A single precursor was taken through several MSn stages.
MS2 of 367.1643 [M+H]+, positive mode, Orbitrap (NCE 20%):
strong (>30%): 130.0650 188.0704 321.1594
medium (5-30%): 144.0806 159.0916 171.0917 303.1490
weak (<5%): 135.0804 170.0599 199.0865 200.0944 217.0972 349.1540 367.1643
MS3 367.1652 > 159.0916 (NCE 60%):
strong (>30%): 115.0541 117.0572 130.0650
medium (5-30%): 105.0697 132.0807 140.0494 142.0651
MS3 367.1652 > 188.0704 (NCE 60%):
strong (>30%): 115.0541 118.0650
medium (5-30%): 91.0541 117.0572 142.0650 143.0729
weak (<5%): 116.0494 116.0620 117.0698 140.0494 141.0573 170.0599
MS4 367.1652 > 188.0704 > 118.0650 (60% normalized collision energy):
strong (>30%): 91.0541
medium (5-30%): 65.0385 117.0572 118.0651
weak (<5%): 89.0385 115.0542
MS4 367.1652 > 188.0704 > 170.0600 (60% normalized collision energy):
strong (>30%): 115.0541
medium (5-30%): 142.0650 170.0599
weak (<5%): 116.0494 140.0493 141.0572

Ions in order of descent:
C21H23N2O4+ -(C11H12O4)-> C10H11N2+
C21H23N2O4+ -(C10H13NO2)-> C11H10NO2+ -(C3H2O2)-> C8H8N+
C21H23N2O4+ -(C10H13NO2)-> C11H10NO2+ -(H2O)-> C11H8NO+
formula: C21H22N2O4
name: 2-[2-(2,5-dimethylphenoxy)acetamido]-3-(1H-indol-3-yl)propanoicacid
smiles: O=C(O)C(Cc1c[nH]c2ccccc12)NC(=O)COc1cc(C)ccc1C
